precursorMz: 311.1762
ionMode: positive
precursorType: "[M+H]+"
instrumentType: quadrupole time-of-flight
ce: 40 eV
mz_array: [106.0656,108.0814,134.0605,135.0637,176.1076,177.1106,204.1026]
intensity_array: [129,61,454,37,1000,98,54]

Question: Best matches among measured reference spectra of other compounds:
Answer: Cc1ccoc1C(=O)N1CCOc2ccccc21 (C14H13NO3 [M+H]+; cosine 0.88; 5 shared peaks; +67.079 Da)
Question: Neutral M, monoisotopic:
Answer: 310.1681
Question: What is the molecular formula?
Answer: C19H22N2O2
Question: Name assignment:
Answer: N,N'-dimethyl-N,N'-diphenylpentanediamide
Question: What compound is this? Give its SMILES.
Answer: CN(C(=O)CCCC(=O)N(C)c1ccccc1)c1ccccc1
